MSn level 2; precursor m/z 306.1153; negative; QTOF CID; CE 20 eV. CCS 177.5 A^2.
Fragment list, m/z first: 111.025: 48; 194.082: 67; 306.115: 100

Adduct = [M-H]-
Formula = C16H18FNO4
Precursor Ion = C16H17FNO4-
Fragments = 194.082 C10H12NO3-; 111.025 C6H4FO-
Smiles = O=C(O)C1CC1C(=O)N1CCC(Oc2ccc(F)cc2)CC1
